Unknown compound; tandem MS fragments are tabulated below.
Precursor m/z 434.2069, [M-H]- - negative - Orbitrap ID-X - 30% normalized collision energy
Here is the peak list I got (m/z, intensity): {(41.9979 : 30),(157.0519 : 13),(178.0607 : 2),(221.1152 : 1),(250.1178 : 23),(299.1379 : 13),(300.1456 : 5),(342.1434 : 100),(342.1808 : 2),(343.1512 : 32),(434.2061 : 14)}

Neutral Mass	435.2158
Fragments	343.1512 C18H21N3O4-, 342.1434 C18H20N3O4-, 300.1456 C17H20N2O3-, 299.1379 C17H19N2O3-, 250.1178 C12H16N3O3-, 41.9979 CNO-
Diagnostic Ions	41.9979 = cyanate
Formula	C25H29N3O4
Rdbe	13
Groups	lactam, urea, benzene ring
Smiles	CC(C)OCCCN1CC2=C(C1=O)C(c1ccc(OCc3ccccc3)cc1)NC(=O)N2
Name	4-(4-(benzyloxy)phenyl)-6-(3-isopropoxypropyl)-3,4,6,7-tetrahydro-1H-pyrrolo(3,4-d)pyrimidine-2,5-dione
